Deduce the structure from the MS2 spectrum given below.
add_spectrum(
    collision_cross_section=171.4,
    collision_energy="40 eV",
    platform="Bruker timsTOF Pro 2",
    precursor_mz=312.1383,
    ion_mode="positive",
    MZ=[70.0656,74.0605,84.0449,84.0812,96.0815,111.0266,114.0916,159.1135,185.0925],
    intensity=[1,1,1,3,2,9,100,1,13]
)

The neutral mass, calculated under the [M+H]+ assumption, is 312.1383 - 1.0073 = 311.1310 Da.
Of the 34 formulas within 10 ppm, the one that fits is C14H21N3O3S (+2.1 ppm, RDBE 6).
Main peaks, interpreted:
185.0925 C8H13N2O3+, loss of C6H9NS
114.0916 C6H12NO+, loss of C8H10N2O2S
111.0266 C6H7S+, loss of C8H15N3O3
Proposed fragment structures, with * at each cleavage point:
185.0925 *C(=O)NC(=O)CN1CCOC(C)C1
114.0916 *CN1CCOC(C)C1
111.0266 *CCc1cccs1
Spectrum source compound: CC1CN(CC(=O)NC(=O)NCCc2cccs2)CCO1, C14H21N3O3S.
